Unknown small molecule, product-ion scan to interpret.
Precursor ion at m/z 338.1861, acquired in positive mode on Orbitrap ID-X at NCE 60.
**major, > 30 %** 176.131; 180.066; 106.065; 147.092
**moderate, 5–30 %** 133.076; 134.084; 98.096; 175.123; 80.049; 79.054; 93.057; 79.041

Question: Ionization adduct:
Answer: [M+H]+
Question: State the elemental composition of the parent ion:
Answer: C20H24N3O2+
Question: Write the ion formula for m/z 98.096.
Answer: C6H12N+
Question: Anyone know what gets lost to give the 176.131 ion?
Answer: C9H8NO2
Question: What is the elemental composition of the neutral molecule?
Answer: C20H23N3O2
Question: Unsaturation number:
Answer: 11
Question: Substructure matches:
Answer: amide, pyridine
Question: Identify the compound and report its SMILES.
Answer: c1cnccc1C1CCCCCN1C(=O)c1ccc(C2CC2)[nH]c1=O
